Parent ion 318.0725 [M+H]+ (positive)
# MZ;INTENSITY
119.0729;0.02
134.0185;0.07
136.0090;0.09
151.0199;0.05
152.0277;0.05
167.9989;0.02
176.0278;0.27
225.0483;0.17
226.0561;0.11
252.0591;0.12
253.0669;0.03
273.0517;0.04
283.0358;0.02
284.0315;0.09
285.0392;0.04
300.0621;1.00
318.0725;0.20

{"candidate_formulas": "C15H15N3OS2 (-1.4 ppm), C7H14ClF2N7OS (+4.8 ppm), C13H6F3N7 (+4.9 ppm), C12H16FN3O2S2 (-5.0 ppm); 34 CHNOPSFCl formulas within 5 ppm", "formula": "C15H15N3OS2", "fragments": "300.0621 C15H14N3S2+, 252.0591 C14H10N3S+, 176.0278 C8H6N3S+", "smiles": "CSc1ccc(C(O)CNc2ncnc3ccsc23)cc1", "instrument": "Orbitrap ID-X", "collision_energy": "NCE 20/30/60 merged"}
